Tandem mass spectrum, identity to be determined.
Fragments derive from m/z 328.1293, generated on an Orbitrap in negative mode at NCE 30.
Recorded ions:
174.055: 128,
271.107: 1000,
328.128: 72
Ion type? [M-H]-. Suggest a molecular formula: C17H19N3O4. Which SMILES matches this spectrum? C1CCC(C(=O)Nc2ccc3c(C)cc(=O)oc3c2)N1C(=O)CN.
